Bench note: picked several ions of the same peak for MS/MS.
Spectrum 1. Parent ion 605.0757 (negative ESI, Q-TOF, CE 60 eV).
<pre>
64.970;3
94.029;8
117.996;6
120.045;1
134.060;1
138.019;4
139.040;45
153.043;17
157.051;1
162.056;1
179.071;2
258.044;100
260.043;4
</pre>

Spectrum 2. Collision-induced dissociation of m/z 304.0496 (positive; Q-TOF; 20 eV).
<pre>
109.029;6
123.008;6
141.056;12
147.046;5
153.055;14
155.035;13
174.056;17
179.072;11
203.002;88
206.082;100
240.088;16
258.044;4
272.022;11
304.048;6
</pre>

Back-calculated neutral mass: 303.0415 from 605.0757 as [2M-H]-, 303.0423 from 304.0496 as [M+H]+.
{"formula": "C11H13NO7S", "fragments": "from the [M+H]+ precursor, 272.022 C10H10NO6S+, 203.002 C7H7O5S+, 141.056 C7H9O3+, 123.008 C6H3O3+, 109.029 C6H5O2+", "smiles": "o1c(S(=O)(=O)N2CC(C(=O)O)C2)cc(C(=O)OC)c1C", "name": "1-{[4-(methoxycarbonyl)-5-methylfuran-2-yl]sulfonyl}azetidine-3-carboxylic acid"}
